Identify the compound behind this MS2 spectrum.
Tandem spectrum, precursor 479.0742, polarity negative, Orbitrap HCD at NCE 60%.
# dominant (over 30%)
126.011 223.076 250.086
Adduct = [M+Cl]-
Precursor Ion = C23H19Cl2F2N2O3-
Fragments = 223.076 C15H11O2-, 126.011 C6H5ClN-
Formula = C23H19ClF2N2O3
Rdbe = 14
Smiles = O=C(Nc1ccc(Cl)cc1)C1CN(C(=O)c2cccc(-c3ccco3)c2)CC(F)(F)C1
